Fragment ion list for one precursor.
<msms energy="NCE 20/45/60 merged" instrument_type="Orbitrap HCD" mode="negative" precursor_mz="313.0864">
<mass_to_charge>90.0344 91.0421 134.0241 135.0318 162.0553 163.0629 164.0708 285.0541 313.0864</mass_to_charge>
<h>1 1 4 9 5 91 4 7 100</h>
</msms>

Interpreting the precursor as [M-H]- gives M = 313.0864 + 1.0073, i.e. 314.0937 Da.
5 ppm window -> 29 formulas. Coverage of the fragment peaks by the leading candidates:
C13H18N2O5S +0.1 ppm, 100%
C11H12F2N6O3 -0.7 ppm, 100%
C12H16FN4O3P -2.3 ppm, 100%
Explained-intensity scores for C13H18N2O5S and C11H12F2N6O3 are indistinguishable; the molecular formula is C13H18N2O5S (+0.1 ppm, RDBE 6).
Interpreting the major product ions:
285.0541 C11H13N2O5S-, loss of ethylene (C2H4)
164.0708 C9H10NO2-, loss of C4H7NO3S
163.0629 C9H9NO2-, loss of C4H8NO3S
162.0553 C9H8NO2-, loss of C4H9NO3S
135.0318 C7H5NO2-, loss of C6H12NO3S
Substructure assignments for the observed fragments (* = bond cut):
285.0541 *OC(=O)c1ccc(NS(=O)(=O)N2CCOCC2)cc1
164.0708 *Nc1ccc(C(=O)OCC)cc1
163.0629 *Nc1ccc(C(=O)OCC)cc1
162.0553 *Nc1ccc(C(=O)OCC)cc1
Correct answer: CCOC(=O)c1ccc(NS(=O)(=O)N2CCOCC2)cc1 with formula C13H18N2O5S
